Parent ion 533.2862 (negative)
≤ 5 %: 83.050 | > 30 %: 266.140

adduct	[2M-H]-
neutral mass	267.1471
formula	C14H21NO4
precursor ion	C28H41N2O8-
fragments	266.140 C14H20NO4-; 83.050 C5H7O-
smiles	C1CC2OC1C1CN(C(=O)CCCCC(=O)O)CC21
name	6-{10-oxa-4-azatricyclo[5.2.1.0,2,6]decan-4-yl}-6-oxohexanoic acid
instrument	Bruker timsTOF Pro 2
collision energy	40 eV
ccs	233.3
